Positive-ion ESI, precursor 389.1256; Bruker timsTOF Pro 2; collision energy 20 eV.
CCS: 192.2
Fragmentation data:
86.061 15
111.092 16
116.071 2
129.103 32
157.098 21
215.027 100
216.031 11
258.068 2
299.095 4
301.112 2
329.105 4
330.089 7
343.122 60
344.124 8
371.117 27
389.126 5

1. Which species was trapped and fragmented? [M+H]+
2. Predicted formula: C20H21ClN2O4
3. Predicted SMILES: CC(=O)NCCN(C(=O)c1cc(-c2ccccc2)ccc1Cl)C(C)C(=O)O
